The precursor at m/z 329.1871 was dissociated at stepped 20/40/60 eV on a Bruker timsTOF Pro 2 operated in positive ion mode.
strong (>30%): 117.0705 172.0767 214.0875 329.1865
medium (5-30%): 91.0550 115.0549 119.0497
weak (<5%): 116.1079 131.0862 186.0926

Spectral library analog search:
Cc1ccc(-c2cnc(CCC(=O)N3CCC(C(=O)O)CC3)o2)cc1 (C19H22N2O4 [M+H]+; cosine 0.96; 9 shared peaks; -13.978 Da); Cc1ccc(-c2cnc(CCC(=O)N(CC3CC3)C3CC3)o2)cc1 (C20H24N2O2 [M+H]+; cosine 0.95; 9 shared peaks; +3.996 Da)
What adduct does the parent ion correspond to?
[M+H]+
Possible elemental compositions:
C19H24N2O3 (+3.4 ppm), C14H30FO5P (-5.1 ppm), C14H24F4N2O2 (+7.4 ppm), C24H24O (-8.8 ppm); 37 CHNOPSFCl formulas within 10 ppm
Identify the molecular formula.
C19H24N2O3
Fragment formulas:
214.0875 C13H12NO2+; 172.0767 C11H10NO+; 91.0550 C7H7+
Sum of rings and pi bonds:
9
List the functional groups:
amide; benzene ring; morpholine
Structure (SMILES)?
Cc1ccc(-c2cnc(CCC(=O)N3CC(C)OCC3C)o2)cc1
